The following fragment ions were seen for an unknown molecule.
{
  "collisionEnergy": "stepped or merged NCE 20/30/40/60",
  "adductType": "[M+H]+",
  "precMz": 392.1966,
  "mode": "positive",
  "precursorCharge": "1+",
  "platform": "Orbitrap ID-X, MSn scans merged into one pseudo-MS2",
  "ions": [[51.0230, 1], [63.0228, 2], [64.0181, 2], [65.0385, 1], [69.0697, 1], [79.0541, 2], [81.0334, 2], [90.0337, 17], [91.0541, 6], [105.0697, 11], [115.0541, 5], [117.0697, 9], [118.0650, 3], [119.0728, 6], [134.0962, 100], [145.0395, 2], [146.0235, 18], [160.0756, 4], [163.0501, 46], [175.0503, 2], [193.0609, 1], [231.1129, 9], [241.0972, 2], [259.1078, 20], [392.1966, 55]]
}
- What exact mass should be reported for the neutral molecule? 391.1896
- Composition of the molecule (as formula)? C23H25N3O3
- Which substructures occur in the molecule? amide, benzene ring, pyrimidine
- Inferred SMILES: O=C(CCCCCn1c(=O)[nH]c2ccccc2c1=O)N1CCc2ccccc2C1
